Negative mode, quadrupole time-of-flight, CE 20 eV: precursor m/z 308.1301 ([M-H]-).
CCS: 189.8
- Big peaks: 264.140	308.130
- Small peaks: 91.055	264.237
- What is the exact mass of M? 309.1365
- The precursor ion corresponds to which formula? C19H18NO3-
- Major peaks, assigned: 264.140 C18H18NO-
- Propose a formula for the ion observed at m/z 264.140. C18H18NO-
- What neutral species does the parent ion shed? CO2 (carbon dioxide) to 264.140
- State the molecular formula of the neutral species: C19H19NO3
- What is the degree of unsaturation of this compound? 11
- List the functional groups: carboxylic acid, amide, benzene ring
- Candidate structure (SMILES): O=C(O)c1ccc(C(=O)NC(Cc2ccccc2)C2CC2)cc1
